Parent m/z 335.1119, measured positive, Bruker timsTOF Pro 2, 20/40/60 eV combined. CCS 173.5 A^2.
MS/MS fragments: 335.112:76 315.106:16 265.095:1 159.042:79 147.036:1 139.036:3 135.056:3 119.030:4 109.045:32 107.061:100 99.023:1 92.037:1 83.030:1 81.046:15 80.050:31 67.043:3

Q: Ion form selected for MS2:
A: [M+H]+
Q: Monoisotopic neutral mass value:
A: 334.1041
Q: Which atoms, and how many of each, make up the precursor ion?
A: C16H14F3N4O+
Q: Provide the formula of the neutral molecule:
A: C16H13F3N4O
Q: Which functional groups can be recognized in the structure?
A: benzene ring, pyrazole, trifluoromethyl
Q: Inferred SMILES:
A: FC(F)(F)c1ccc(Cc2noc(C3(n4cccn4)CC3)n2)cc1
